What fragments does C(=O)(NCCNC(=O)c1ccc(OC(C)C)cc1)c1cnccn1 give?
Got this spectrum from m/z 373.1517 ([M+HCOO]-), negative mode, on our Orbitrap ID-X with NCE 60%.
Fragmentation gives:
41.9980 348 CNO-
44.9977 999
122.0352 80
148.0396 23
178.0864 25
